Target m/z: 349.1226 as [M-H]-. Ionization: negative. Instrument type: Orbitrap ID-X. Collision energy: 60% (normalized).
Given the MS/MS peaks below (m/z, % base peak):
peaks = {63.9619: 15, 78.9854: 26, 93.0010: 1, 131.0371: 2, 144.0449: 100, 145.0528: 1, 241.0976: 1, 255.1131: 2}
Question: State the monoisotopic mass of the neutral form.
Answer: 350.1300
Question: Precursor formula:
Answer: C17H21N2O4S-
Question: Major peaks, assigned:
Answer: 144.0449 C9H6NO-, 78.9854 CH3O2S-, 63.9619 O2S-
Question: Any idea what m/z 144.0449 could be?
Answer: C9H6NO-
Question: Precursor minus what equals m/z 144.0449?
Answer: C8H15NO3S
Question: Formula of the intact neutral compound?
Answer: C17H22N2O4S
Question: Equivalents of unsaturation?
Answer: 8
Question: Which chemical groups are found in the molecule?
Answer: amide, sulfone, methoxy, benzene ring, indole, pyrrolidine
Question: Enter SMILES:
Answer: COc1ccc2[nH]cc(CC(=O)N3CCC(CS(C)(=O)=O)C3)c2c1
